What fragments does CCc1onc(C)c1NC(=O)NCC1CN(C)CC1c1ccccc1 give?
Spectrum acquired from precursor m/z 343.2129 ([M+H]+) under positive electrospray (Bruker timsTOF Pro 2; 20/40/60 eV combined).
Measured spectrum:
**30-100%** 343.213 [C19H27N4O2+], 217.135 [C13H17N2O+], 191.155 [C12H19N2+]
**5-30%** 174.129 [C12H16N+], 131.087 [C10H11+], 91.055 [C7H7+], 172.113 [C12H14N+], 153.067 [C7H9N2O2+]
**0-5%** 117.071 [C9H9+], 128.063 [C10H8+], 129.070 [C10H9+], 82.066 [C5H8N+]
Collision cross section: 188.2
